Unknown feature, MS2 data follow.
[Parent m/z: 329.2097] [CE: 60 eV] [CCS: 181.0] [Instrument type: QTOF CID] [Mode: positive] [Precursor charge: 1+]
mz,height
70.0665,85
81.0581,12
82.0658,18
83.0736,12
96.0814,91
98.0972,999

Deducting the [M+H]+ adduct from the precursor gives 329.2097 - 1.0073 = 328.2024 Da.
Taking C17H24N6O from the 24 candidates at 10 ppm (+3.9 ppm error, RDBE 9).
Peak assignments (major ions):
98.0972 C6H12N+, loss of C11H13N5O
96.0814 C6H10N+, loss of C11H15N5O
70.0665 C4H8N+, loss of C13H17N5O
Note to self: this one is CN1CCCC(N2CCN(c3nccc4c(=O)[nH]cnc34)CC2)C1, C17H24N6O.
